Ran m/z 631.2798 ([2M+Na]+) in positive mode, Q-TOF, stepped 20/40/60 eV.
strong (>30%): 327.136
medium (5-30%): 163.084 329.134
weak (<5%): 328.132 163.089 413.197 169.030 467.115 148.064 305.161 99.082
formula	C13H24N2O4S
precursor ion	C26H48N4NaO8S2+
fragments	163.084 C7H12N2NaO+
smiles	C(C(C)C)S(=O)(=O)CC(=O)N1CC(C(N)=O)CCC1C
name	6-methyl-1-[2-(2-methylpropanesulfonyl)acetyl]piperidine-3-carboxamide
